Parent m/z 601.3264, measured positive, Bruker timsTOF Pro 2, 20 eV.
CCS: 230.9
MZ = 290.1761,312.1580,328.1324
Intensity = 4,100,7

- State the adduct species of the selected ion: [2M+Na]+
- Which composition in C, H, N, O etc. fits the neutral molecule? C17H23NO3
